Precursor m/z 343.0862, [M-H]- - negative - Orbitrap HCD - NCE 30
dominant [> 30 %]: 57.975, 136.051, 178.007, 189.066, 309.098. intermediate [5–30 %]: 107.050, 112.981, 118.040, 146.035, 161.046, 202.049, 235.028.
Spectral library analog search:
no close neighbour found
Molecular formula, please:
C16H16N4O3S
Lost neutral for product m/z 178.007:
C9H11NO2
Detected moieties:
amide, benzene ring, pyridine
Give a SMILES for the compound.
Cc1cccc(OCC(=O)NC(=S)NNC(=O)c2ccncc2)c1
